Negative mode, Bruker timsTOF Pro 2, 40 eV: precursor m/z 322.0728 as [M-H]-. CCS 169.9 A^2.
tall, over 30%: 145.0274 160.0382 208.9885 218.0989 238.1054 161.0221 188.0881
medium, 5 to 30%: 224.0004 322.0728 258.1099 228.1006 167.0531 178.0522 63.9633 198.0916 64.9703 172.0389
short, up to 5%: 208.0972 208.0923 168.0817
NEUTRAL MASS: 323.0803
FORMULA: C13H16F3NO3S
FRAGMENTS: 224.0004 C7H5F3NO2S-; 208.9885 C7H4F3O2S-; 145.0274 C7H4F3-; 64.9703 HO2S-; 63.9633 O2S-
GROUPS: sulfonamide; benzene ring; trifluoromethyl
SMILES: O=S(=O)(NCCC1CCCO1)c1ccc(C(F)(F)F)cc1
